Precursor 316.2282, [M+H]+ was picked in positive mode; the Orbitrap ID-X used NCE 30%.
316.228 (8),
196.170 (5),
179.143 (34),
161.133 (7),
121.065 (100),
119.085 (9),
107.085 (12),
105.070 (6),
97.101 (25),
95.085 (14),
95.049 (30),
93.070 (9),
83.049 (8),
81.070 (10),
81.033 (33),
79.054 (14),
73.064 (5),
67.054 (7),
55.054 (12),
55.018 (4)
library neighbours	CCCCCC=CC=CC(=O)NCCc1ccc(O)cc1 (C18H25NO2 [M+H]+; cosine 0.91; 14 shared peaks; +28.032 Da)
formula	C20H29NO2
precursor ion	C20H30NO2+
fragments	179.143 C12H19O+; 121.065 C8H9O+; 81.033 C5H5O+
rdbe	7
np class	Alkaloids > Peptide alkaloids
groups	amide; phenol; benzene ring
smiles	c1cc(CCNC(=O)C=CC=CCCCCCCC)ccc1O
name	(2E,4E)-N-[2-(4-hydroxyphenyl)ethyl]dodeca-2,4-dienamide
reported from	Anacyclus pyrethrum
